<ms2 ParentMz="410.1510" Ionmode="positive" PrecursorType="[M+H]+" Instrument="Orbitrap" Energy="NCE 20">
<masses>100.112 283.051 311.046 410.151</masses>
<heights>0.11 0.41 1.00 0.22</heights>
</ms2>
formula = C20H22F3N3OS
fragments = 311.046 C14H10F3N2OS+, 283.051 C13H10F3N2S+, 100.112 C6H14N+
smiles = n1c(-c2ccccc2)cc(C(F)(F)F)nc1SC(C)C(=O)N1CCCC(C)C1
